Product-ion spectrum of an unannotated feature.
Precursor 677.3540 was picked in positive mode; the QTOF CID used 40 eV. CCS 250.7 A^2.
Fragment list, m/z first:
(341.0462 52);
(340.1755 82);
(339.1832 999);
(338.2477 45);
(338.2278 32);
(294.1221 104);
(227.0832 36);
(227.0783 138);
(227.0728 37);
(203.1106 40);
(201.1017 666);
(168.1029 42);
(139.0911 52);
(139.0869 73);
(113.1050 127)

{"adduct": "[2M+H]+", "formula": "C19H22N4O2", "smiles": "CN(C)CC#CCNC(=O)Nc1cccn(Cc2ccccc2)c1=O"}
